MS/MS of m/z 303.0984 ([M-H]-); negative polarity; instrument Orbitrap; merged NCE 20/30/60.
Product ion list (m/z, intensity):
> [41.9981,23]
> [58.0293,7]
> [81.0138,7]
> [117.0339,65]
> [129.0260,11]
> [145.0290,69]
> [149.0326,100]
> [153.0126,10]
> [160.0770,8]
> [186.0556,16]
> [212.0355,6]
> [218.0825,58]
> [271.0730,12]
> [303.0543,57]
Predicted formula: C15H16N2O5
Structure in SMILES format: COC(=O)C1C2c3ccccc3OC1(C)NC(=O)N2C(C)=O
Compound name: (Chimeric precursor selection)
